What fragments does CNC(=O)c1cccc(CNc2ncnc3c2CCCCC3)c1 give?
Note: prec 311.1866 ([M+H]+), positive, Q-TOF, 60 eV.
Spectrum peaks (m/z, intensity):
77.0393:11 79.0555:5 89.0390:3 91.0549:100 92.0502:4 93.0706:5 105.0576:6 118.0660:7 119.0499:75 120.0816:30 133.0524:4 148.0763:31
